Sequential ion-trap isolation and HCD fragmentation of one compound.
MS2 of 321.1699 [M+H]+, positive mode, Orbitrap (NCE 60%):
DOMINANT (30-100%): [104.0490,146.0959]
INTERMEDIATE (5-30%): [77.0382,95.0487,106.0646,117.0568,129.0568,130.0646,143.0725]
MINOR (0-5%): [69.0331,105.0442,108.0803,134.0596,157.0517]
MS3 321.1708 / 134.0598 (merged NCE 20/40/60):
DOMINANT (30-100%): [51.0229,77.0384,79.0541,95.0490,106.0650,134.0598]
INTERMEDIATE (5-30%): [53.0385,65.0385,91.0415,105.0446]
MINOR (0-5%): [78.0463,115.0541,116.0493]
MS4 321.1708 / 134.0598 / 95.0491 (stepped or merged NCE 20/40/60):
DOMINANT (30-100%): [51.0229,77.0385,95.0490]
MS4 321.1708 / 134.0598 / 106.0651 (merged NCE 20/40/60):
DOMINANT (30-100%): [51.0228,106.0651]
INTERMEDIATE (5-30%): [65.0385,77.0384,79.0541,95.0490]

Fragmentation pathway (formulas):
C19H21N4O+, minus C11H13N3 gives C8H8NO+, minus C2HN gives C6H7O+
C19H21N4O+, minus C11H13N3 gives C8H8NO+, minus CO gives C7H8N+
{"formula": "C19H20N4O", "smiles": "CCCc1c(C(=O)N(C)c2ccccc2)nnn1-c1ccccc1"}
